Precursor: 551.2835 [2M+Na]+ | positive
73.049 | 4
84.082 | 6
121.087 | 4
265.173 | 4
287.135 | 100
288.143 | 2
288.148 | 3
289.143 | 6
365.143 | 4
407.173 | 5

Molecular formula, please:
C14H20N2O3
Parent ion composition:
C28H40N4NaO6+
Which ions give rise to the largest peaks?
84.082 C5H10N+
Give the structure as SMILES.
Cc1cc(C2CCCN2C(=O)C2CCCOC2)on1
Instrument:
Bruker timsTOF Pro 2
CE:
60 eV
CCS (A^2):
222.0
